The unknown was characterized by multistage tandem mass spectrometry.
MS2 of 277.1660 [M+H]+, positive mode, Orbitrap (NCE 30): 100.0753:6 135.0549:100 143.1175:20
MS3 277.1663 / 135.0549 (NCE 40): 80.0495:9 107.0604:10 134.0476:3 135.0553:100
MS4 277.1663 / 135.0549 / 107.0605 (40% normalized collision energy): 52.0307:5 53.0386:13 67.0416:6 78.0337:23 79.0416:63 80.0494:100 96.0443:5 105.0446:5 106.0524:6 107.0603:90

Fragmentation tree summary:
C14H21N4O2+, minus C7H14N2O gives C7H7N2O+, minus CO gives C6H7N2+
{"formula": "C14H20N4O2", "smiles": "CC(=O)N1CCCN(C(=O)Nc2ccncc2C)CC1"}
